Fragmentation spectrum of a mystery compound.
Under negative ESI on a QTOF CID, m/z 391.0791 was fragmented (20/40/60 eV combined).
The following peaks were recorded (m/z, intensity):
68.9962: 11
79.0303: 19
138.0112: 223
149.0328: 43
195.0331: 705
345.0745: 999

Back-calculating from [M+HCOO]-, 391.0791 - 44.9982 yields a neutral mass of 346.0809 Da.
Formula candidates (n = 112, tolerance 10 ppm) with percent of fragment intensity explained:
C17H18N2O2S2 -0.2 ppm, 100%
C14H14ClF3N4O +0.2 ppm, 100%
C17H10N6O3 -1.6 ppm, 100%
C16H14N2O7 +2.3 ppm, 100%
Although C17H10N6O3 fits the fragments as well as C14H14ClF3N4O does, the formula is C14H14ClF3N4O (+0.2 ppm, RDBE 8).
My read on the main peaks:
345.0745 C14H13ClF3N4O-, loss of formic acid from the adduct (CH2O2)
195.0331 C9H8ClN2O-, loss of C6H7F3N2O2
149.0328 C5H4F3N2-, loss of C10H11ClN2O3
Formula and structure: C14H14ClF3N4O; CNC(=O)c1ccc(Cl)c(NCc2cc(C(F)(F)F)nn2C)c1
